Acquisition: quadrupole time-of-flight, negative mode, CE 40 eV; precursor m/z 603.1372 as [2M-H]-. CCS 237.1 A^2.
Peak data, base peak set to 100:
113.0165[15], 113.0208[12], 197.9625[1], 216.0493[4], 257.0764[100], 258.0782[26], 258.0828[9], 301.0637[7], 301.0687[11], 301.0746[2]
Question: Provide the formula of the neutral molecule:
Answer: C15H14N2O3S
Question: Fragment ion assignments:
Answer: 257.0764 C14H13N2OS-, 113.0165 C4H5N2S-
Question: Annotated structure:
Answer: O=C(O)c1csc(CNC(=O)C2CC2c2ccccc2)n1
